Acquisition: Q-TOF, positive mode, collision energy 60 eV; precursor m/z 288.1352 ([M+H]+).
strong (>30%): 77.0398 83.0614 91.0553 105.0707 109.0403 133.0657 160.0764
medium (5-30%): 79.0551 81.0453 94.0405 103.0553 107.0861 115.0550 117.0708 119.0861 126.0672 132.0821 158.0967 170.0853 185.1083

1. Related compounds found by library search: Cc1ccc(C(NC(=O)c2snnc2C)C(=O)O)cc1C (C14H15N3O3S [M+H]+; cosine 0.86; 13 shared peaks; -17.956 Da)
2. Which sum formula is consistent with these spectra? C15H17N3O3
3. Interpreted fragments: 160.0764 C10H10NO+, 133.0657 C9H9O+, 109.0403 C5H5N2O+, 105.0707 C8H9+, 103.0553 C8H7+, 91.0553 C7H7+, 83.0614 C4H7N2+, 77.0398 C6H5+
4. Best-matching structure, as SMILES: Cc1cc(C)cc(C(NC(=O)c2ccnn2C)C(=O)O)c1
